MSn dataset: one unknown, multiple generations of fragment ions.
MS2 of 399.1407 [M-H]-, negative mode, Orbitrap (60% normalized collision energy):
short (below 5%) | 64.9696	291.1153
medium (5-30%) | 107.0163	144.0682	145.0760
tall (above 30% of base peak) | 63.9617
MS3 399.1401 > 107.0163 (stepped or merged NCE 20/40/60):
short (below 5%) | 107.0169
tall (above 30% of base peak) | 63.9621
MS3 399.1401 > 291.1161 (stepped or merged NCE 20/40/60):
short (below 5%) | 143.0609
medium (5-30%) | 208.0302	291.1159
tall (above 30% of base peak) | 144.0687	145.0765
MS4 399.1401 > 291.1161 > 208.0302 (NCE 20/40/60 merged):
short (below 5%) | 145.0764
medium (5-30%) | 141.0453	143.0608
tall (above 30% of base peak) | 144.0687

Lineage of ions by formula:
C18H27N2O4S2- -(C15H20N2O2S)-> C3H7O2S-
C18H27N2O4S2- -(C3H8O2S)-> C15H19N2O2S- -(C6H11)-> C9H8N2O2S-
1. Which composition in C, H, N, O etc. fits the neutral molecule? C18H28N2O4S2
2. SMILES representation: CCCS(=O)(=O)N1CCCc2cc(NS(=O)(=O)C3CCCCC3)ccc21
